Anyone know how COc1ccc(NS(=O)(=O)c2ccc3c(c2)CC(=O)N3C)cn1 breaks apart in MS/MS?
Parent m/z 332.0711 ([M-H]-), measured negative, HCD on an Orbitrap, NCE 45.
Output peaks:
mz 146.0605 ab 19 assignment C9H8NO-, mz 173.0713 ab 2, mz 210.0223 ab 100 assignment C9H8NO3S-, mz 317.0470 ab 6 assignment C14H11N3O4S-
